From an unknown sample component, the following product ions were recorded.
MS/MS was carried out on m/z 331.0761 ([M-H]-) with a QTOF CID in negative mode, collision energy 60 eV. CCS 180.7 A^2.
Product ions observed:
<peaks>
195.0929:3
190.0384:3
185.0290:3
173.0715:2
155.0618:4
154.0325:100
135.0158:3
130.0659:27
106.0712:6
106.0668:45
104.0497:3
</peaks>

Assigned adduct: [M-H]-. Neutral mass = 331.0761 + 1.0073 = 332.0834 Da.
85 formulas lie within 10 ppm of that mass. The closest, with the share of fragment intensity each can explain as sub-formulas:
C16H16N2O4S +0.9 ppm, 100%
C9H16N8O2S2 -1.2 ppm, 100%
C9H13F5N6S -2.7 ppm, 100%
C11H17ClN6O2S +3.5 ppm, 100%
Coverage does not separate C16H16N2O4S from C9H16N8O2S2; the formula is C16H16N2O4S (+0.9 ppm, RDBE 10).
Candidate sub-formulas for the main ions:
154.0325 C7H8NOS-, loss of C9H7NO3
106.0668 C7H8N-, loss of C9H7NO4S
104.0497 C7H6N-, loss of C9H9NO4S
Matched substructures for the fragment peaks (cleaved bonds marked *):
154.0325 *c1csc(C2CCCO2)n1
106.0668 *Nc1ccc(C)cc1*
104.0497 *Nc1ccc(C)cc1*
We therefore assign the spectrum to Cc1ccc(NC(=O)c2csc(C3CCCO3)n2)c(C(=O)O)c1, a compound of formula C16H16N2O4S.
